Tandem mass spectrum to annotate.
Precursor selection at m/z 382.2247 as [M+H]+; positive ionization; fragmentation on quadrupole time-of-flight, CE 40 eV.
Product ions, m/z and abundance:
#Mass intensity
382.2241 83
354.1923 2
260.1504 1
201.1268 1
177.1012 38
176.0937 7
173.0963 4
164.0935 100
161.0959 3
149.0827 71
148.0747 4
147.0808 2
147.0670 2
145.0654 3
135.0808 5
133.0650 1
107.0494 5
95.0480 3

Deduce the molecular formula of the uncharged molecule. C21H27N5O2. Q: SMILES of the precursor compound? c1cc(OCC)ccc1C1(CNc2ccc3nnc(CC)n3n2)CCOCC1.
